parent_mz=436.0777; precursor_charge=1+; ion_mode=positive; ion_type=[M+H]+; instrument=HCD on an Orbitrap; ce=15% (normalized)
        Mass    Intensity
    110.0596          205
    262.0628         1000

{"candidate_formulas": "C21H19ClFNO4S (-0.7 ppm), C14H19ClN5O7P (-1.5 ppm), C16H14ClN7O6 (+2.3 ppm), C9H22ClF3N5O5PS (-3.6 ppm); 144 CHNOPSFCl formulas within 5 ppm", "formula": "C21H19ClFNO4S", "smiles": "Cc1cc(S(=O)(=O)C(CNC(=O)Cc2ccc(Cl)cc2)c2ccco2)ccc1F"}
